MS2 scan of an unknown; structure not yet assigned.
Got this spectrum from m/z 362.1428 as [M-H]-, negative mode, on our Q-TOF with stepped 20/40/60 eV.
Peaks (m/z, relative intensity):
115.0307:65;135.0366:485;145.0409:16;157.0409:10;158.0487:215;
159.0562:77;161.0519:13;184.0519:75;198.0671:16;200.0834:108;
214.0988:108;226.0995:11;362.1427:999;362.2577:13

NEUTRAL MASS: 363.1495
FRAGMENTS: 214.0988 C12H12N3O-, 200.0834 C11H10N3O-, 135.0366 C7H4FN2-
FORMULA: C20H18FN5O
RDBE: 14
SMILES: N#Cc1c(F)cccc1N1CCN(Cc2nc3ccccc3c(=O)[nH]2)CC1
NAME: 2-fluoro-6-{4-[(4-oxo-3,4-dihydroquinazolin-2-yl)methyl]piperazin-1-yl}benzonitrile
